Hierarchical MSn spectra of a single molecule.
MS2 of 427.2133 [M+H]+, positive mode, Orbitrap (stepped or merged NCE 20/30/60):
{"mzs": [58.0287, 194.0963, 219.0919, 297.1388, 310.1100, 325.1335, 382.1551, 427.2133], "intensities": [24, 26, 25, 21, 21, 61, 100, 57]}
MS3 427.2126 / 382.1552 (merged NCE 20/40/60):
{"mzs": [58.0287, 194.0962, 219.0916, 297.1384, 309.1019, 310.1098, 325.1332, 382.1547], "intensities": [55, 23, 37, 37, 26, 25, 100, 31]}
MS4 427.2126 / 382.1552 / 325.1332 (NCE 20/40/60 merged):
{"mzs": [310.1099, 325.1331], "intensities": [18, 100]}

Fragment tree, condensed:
C26H27N4O2+, minus C2H7N gives C24H20N3O2+, minus C2H3NO gives C22H17N2O+
Q: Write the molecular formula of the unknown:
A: C26H26N4O2
Q: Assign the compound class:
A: Indoles and derivatives / Indolecarboxylic acids and derivatives
Q: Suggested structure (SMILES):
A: CNC(=O)c1ccc2c(C(=Nc3cccc(CN(C)C)c3)c3ccccc3)c(O)[nH]c2c1
Q: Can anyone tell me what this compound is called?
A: MEK inhibitor
